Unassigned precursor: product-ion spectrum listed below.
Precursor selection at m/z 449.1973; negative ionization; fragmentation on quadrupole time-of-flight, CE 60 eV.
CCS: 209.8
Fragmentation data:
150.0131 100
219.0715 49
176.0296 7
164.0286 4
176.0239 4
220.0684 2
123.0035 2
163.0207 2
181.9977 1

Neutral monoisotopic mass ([M+HCOO]-): 449.1973 - 44.9982 = 404.1991 Da
A 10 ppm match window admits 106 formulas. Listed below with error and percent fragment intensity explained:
C19H28N6O2S -0.9 ppm, 100%
C13H27F3N6O5 -1.0 ppm, 100%
C19H25F5N4 -2.1 ppm, 100%
Candidates C19H28N6O2S and C19H25F5N4 share identical fragment coverage; final call C19H28N6O2S (-0.9 ppm, RDBE 9).
Reading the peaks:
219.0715 C10H11N4S-, loss of C10H18N2O4
176.0296 C8H6N3S-, loss of C12H23N3O4
164.0286 C7H6N3S-, loss of C13H23N3O4
150.0131 C6H4N3S-, loss of C14H25N3O4
Possible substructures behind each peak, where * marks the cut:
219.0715 *N1CCN(c2ncnc3sccc23)CC1
150.0131 *N(*)c1ncnc2sccc12
Candidate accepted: c12ncnc(N3CCN(C(=O)NC(CC(C)C)C(=O)N(C)C)CC3)c1ccs2, C19H28N6O2S.
